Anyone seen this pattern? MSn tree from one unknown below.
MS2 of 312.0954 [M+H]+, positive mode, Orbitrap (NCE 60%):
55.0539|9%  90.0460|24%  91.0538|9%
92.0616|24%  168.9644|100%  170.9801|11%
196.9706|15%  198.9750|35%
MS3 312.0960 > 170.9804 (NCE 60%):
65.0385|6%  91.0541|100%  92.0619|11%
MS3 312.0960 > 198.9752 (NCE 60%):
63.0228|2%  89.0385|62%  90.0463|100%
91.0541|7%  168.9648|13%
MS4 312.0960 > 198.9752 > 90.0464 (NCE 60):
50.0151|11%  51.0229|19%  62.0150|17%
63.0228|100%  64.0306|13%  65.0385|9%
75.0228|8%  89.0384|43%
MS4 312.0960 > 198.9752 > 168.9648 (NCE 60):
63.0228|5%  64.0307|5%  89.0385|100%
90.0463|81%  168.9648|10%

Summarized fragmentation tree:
C15H23BrNO+ -(C8H15NO)-> C7H8Br+
C15H23BrNO+ -(C7H15N)-> C8H8BrO+ -(CH2BrO)-> C7H6+
C15H23BrNO+ -(C7H15N)-> C8H8BrO+ -(CH2O)-> C7H6Br+
Q: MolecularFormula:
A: C15H22BrNO
Q: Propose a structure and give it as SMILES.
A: COc1ccc(Br)cc1CNC1CCCCC1C
